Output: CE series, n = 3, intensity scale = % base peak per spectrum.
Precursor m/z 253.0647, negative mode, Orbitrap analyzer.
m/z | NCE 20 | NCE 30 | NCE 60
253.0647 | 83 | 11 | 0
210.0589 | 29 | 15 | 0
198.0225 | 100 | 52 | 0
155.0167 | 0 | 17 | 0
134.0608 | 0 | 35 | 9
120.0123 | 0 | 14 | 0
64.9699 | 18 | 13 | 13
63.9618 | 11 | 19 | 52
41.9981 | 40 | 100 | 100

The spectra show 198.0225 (C8H8NO3S-) as the strongest signal at low energy, with 41.9981 (CNO-) taking its place at high energy.
adduct: [M-H]-
formula: C11H14N2O3S
smiles: Cc1ccc(S(=O)(=O)NC2CC2)cc1C(N)=O
